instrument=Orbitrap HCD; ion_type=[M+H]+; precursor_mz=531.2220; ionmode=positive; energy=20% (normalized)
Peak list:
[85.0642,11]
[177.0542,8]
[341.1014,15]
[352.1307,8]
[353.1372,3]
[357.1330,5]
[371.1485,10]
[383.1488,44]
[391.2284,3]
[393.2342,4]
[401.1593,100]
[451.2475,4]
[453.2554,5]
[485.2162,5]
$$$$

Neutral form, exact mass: 530.2152
Formula, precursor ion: C28H35O10+
Main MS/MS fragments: 401.1593 C22H25O7+; 383.1488 C22H23O6+; 371.1485 C21H23O6+; 352.1307 C21H20O5+; 85.0642 C5H9O+
Which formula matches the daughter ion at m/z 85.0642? C5H9O+
Mass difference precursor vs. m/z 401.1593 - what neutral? C6H10O3
What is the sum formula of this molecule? C28H34O10
IHD? 12
Q: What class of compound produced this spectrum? Phenylpropanoids and polyketides > Tannins
Biosynthetic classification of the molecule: Shikimates and Phenylpropanoids; Lignans
What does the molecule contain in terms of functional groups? lactone; alcohol; methoxy; benzene ring
Structural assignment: c1(OC)c(OC)cc2c(c1OC)-c1c3cc4c(c1OCC(C)C(C)(O)C(=O)OC2C(C)(O)C(C)C3)OCO4
Compound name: Gomisin D
